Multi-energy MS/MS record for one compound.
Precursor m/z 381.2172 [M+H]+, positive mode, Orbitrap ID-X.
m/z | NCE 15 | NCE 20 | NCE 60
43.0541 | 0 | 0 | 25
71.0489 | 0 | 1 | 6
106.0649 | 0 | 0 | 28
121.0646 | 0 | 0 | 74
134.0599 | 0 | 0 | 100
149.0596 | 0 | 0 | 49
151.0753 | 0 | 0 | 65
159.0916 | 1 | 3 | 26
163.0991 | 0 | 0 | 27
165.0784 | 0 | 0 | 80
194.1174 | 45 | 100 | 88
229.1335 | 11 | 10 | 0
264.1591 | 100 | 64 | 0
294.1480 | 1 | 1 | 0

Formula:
C23H28N2O3
Propose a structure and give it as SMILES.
CCOc1ccc(C(CNC(=O)C(C)C)c2c[nH]c3ccccc23)cc1OC
